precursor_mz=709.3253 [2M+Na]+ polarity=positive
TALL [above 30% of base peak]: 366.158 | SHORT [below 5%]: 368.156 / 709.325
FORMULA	C14H25N5O3S
INSTRUMENT	Bruker timsTOF Pro 2
COLLISION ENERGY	20 eV
CCS	249.0
